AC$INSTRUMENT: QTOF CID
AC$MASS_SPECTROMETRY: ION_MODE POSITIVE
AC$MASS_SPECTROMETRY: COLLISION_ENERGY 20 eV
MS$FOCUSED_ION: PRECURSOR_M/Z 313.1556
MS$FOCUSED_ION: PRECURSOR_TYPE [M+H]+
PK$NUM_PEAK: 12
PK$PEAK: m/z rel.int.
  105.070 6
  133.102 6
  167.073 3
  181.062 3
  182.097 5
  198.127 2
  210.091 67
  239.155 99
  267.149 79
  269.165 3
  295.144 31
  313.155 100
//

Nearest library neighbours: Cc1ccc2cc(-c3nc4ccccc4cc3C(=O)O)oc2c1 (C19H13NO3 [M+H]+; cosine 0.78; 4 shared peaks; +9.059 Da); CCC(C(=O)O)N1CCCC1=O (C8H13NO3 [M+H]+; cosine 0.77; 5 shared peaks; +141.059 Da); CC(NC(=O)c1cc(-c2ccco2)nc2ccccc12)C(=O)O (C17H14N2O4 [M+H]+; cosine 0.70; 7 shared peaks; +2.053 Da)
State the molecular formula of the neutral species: C18H20N2O3
Ion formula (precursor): C18H21N2O3+
Fragmentation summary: 295.144 C18H19N2O2+; 267.149 C17H19N2O+; 239.155 C16H19N2+
Assigned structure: CN(C(=O)c1ccnc(C(=O)O)c1)C(C)Cc1ccccc1C
